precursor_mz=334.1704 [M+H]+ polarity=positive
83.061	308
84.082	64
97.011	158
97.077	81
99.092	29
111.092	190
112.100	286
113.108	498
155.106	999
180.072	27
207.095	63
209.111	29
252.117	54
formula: C16H23N5OS
fragments: 155.106 C7H13N3O+, 113.108 C6H13N2+, 83.061 C4H7N2+
rdbe: 8
smiles: CCN1CCN(C(=O)NCc2ccsc2)CC1c1nccn1C
instrument: Bruker timsTOF Pro 2
collision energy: 40 eV
ccs: 174.9
